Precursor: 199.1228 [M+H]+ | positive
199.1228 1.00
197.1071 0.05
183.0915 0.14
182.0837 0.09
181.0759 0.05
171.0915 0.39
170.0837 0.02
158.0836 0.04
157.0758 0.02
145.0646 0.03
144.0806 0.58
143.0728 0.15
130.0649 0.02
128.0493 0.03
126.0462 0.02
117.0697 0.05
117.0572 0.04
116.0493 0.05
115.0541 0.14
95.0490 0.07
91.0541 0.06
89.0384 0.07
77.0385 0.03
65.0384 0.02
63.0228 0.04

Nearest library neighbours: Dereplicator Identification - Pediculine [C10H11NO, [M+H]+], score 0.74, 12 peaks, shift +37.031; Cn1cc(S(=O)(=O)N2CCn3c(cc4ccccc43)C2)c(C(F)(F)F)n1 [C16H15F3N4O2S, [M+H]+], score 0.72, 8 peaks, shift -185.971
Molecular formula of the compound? C13H14N2
Precursor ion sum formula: C13H15N2+
What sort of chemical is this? Benzoquinolines
Propose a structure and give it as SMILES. Nc1c2c(nc3ccccc13)CCCC2
Putative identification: Tacrine
Instrument: Orbitrap ID-X, MSn scans merged into one pseudo-MS2
Energy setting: NCE 20/40/60/75 merged
